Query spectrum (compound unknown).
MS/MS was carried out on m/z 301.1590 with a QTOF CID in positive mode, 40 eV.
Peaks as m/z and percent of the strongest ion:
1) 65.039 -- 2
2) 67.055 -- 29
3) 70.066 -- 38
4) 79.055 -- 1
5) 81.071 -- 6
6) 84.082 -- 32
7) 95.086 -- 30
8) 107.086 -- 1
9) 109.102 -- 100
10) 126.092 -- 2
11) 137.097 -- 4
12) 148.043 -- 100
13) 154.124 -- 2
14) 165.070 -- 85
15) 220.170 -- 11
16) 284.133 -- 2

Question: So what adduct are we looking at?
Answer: [M+H]+
Question: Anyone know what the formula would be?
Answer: C14H24N2O3S
Question: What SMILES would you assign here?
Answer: O=S(N)(=O)CC1CCCN1C(=O)CC1CC2CCC1C2
